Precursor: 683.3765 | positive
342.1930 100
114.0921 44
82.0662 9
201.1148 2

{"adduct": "[2M+H]+", "neutral_mass": "341.1852", "formula": "C18H23N5O2", "rdbe": "10", "groups": "amide; methoxy; tertiary amine; benzene ring; pyrrolidine", "name": "(2S,4S)-4-methoxy-1-methyl-2-{3-phenyl-5H,6H,7H,8H-[1,2,4]triazolo[4,3-a]pyrazine-7-carbonyl}pyrrolidine", "smiles": "COC1CC(C(=O)N2CCn3c(nnc3-c3ccccc3)C2)N(C)C1", "instrument": "Bruker timsTOF Pro 2", "collision_energy": "20/40/60 eV combined", "ccs": "295.9"}
